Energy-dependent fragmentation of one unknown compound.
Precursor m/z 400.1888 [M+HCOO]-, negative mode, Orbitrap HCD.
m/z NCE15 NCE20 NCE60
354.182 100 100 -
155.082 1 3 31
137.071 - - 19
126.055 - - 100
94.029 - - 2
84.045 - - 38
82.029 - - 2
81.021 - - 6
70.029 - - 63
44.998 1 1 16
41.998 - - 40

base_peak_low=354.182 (C20H24N3O3-); base_peak_high=126.055 (C6H8NO2-)
FRAGMENTS: 354.182 C20H24N3O3-; 155.082 C7H11N2O2-; 137.071 C7H9N2O-; 126.055 C6H8NO2-; 84.045 C4H6NO-; 70.029 C3H4NO-; 41.998 CNO-
FORMULA: C20H25N3O3
SMILES: CC1(C(=O)NC2CC(=O)N(C3CC3c3ccccc3)C2)CCC(=O)NC1
